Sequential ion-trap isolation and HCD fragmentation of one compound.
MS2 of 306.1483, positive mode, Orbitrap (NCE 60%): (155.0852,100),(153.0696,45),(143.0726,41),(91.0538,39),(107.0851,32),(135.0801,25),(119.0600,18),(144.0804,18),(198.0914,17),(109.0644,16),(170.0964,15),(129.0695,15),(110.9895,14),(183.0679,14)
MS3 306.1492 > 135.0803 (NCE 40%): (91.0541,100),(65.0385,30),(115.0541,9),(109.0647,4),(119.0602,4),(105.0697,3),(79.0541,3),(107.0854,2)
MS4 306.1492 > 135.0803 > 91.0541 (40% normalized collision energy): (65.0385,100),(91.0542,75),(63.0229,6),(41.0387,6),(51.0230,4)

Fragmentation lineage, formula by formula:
C20H20NO2+ -(C11H9NO)-> C9H11O+ -(C2H4O)-> C7H7+
- What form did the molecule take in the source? [M+H]+
- Molecular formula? C20H19NO2
- Give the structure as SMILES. Cc1ccc(OC(C)C(=O)Nc2cccc3ccccc23)cc1
